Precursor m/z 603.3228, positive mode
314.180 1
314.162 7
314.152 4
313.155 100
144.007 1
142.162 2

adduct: [2M+Na]+
formula: C13H26N2O3S
fragments: 313.155 C13H26N2NaO3S+
smiles: C1CC(CCC)CCCN1C(=O)C(C)NS(C)(=O)=O
instrument: Bruker timsTOF Pro 2
collision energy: 60 eV
ccs: 243.8
